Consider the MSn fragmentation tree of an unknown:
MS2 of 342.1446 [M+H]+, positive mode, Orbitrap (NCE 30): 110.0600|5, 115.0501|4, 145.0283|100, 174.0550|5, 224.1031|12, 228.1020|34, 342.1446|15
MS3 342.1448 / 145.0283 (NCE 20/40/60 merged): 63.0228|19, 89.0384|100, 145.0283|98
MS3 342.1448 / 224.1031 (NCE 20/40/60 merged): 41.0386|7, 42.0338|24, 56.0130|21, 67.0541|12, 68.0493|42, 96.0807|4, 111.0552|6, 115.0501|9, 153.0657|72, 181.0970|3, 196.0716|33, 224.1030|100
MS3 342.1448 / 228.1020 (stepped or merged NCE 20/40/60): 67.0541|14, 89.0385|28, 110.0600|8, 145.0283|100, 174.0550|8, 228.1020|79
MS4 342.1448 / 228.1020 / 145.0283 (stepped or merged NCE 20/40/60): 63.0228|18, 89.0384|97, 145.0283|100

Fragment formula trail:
C18H20N3O4+, minus C9H15N3O2 gives C9H5O2+
C18H20N3O4+, minus C8H6O gives C10H14N3O3+
C18H20N3O4+, minus C4H6N2O2 gives C14H14NO2+, minus C5H9N gives C9H5O2+
1. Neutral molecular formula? C18H19N3O4
2. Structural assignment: CN1C(=O)CN(C2CCN(C(=O)c3cc4ccccc4o3)CC2)C1=O
3. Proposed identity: 1-[1-(1-benzofuran-2-carbonyl)piperidin-4-yl]-3-methylimidazolidine-2,4-dione
